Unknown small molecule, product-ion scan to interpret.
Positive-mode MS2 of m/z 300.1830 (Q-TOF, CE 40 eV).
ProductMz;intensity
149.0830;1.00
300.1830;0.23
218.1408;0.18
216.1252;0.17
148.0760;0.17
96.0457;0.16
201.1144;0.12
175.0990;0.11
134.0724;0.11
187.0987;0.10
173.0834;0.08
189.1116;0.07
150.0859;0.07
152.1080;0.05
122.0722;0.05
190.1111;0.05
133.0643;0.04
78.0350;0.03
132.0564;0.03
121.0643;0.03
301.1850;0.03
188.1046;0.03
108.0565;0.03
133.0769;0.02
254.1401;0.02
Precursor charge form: [M+H]+. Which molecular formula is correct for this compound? C16H21N5O. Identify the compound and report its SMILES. C=CCCC(=O)N1CCC(Nc2ccc3nc(C)cn3n2)C1. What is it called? 1-[3-({2-methylimidazo[1,2-b]pyridazin-6-yl}amino)pyrrolidin-1-yl]pent-4-en-1-one.
